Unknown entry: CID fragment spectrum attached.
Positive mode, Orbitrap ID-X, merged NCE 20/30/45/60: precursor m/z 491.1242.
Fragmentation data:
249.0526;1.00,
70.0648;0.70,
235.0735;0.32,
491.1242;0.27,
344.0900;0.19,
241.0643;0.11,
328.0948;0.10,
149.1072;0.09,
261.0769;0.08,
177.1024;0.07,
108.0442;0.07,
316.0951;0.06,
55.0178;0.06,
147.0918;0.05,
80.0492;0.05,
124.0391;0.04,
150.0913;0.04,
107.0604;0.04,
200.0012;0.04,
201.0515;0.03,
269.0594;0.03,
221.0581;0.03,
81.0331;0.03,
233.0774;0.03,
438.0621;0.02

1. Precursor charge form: [M+H]+
2. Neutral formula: C24H21F3N2O4S
3. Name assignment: TBOPP
4. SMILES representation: O=C(Cn1cc(S(=O)(=O)N2CCCC2)ccc1=O)c1ccc(-c2cccc(C(F)(F)F)c2)cc1
